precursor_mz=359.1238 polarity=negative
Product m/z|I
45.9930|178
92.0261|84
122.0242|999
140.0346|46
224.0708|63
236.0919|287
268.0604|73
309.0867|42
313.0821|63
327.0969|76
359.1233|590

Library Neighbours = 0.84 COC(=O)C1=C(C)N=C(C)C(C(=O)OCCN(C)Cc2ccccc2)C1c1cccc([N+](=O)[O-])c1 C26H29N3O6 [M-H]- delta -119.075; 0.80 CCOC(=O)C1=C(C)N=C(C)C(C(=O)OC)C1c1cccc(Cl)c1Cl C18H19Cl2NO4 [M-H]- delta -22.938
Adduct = [M-H]-
Neutral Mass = 360.1321
Formula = C18H20N2O6
Fragments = 327.0969 C17H15N2O5-; 236.0919 C12H14NO4-; 122.0242 C6H4NO2-; 92.0261 C6H4O-; 45.9930 NO2-
Neutral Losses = CH4O (methanol) to 327.0969
Class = Hydropyridines
Smiles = CCOC(=O)C1=C(C)NC(C)=C(C(=O)OC)C1c1cccc([N+](=O)[O-])c1
Name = nitrendipine
Instrument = Orbitrap ID-X
Collision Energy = 20% (normalized)
